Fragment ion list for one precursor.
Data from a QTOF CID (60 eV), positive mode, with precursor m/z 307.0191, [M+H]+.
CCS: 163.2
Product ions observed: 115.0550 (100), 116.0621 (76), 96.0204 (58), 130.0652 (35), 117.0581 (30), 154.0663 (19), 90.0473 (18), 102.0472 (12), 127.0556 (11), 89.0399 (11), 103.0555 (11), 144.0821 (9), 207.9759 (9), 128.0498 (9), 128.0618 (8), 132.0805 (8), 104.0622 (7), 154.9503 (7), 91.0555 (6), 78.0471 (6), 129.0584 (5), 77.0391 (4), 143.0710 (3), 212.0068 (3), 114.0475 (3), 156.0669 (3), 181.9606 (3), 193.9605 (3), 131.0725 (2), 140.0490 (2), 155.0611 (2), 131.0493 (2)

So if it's [M+H]+, the molecule itself is 307.0191 - 1.0073 = 306.0118 Da.
Allowing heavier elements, C12H11BrN4O fits at +0.7 ppm (RDBE 9).
Which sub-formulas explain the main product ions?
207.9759 C9H7BrN+, loss of C3H5N3O
154.9503 C6H4Br+, loss of C6H8N4O
144.0821 C10H10N+, loss of C2H2BrN3O
132.0805 C9H10N+, loss of C3H2BrN3O
130.0652 C9H8N+, loss of C3H4BrN3O
128.0498 C9H6N+, loss of C3H6BrN3O
116.0621 C9H8+, loss of C3H4BrN4O
115.0550 C9H7+, loss of C3H5BrN4O
96.0204 C3H2N3O+, loss of C9H10BrN
Possible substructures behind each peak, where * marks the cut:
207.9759 *NC1(c2cccc(Br)c2)CC1
154.9503 *c1cccc(Br)c1
132.0805 *NC1(c2cccc(*)c2)CC1
130.0652 *NC1(c2cccc(*)c2)CC1
Correct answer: c1[nH]nnc1C(=O)NC1(c2cccc(Br)c2)CC1 with formula C12H11BrN4O
